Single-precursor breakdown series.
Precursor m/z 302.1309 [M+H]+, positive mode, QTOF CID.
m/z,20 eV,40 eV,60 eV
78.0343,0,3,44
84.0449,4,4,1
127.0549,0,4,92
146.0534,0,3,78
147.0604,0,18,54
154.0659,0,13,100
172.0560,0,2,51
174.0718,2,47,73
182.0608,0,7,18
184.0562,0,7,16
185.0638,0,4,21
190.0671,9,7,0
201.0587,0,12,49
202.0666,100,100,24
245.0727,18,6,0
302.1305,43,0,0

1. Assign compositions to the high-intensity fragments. 245.0727 C13H10FN2O2+; 202.0666 C12H9FNO+; 201.0587 C12H8FNO+; 185.0638 C12H8FN+; 184.0562 C12H7FN+; 174.0718 C11H9FN+; 172.0560 C11H7FN+; 78.0343 C5H4N+
2. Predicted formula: C16H16FN3O2
3. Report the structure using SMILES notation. c1(Oc2cccc(F)c2)ncccc1CNC(=O)N1CCC1
